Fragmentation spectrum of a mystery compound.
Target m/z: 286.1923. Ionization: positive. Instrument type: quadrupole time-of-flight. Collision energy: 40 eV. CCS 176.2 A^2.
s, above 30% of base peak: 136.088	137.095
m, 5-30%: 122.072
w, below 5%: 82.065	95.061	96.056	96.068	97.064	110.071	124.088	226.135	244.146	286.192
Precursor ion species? [M+H]+. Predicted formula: C17H23N3O. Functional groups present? benzene ring. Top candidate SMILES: Cc1ccc(C(C)C)c(OCc2nnc3n2CCCC3)c1.
